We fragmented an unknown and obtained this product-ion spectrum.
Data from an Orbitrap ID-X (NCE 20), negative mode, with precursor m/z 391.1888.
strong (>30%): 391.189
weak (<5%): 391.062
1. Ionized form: [M-H]-
2. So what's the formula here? C21H24N6O2
3. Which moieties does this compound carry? amide; tertiary amine; benzene ring; piperazine; pyrimidine
4. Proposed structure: CCN1CCN(C(=O)c2ccc(NC(=O)c3nc(C)nc4[nH]ccc34)cc2)CC1
